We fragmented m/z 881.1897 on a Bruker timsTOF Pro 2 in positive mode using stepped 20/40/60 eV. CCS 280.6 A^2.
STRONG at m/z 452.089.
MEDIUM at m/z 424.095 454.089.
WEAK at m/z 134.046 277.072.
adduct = [2M+Na]+
formula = C20H19N3O6S
